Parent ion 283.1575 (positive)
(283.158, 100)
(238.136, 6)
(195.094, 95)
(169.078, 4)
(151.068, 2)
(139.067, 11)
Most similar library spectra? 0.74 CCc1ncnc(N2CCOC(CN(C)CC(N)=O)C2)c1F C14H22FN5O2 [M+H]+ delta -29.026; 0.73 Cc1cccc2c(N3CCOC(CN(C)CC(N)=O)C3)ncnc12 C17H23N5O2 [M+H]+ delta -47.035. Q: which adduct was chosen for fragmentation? [M+H]+. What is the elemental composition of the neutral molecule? C13H19FN4O2. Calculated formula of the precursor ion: C13H20FN4O2+. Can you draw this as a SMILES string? CN(CC(N)=O)CC1CN(c2ccc(F)cn2)CCO1. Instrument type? Bruker timsTOF Pro 2. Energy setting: 20 eV.
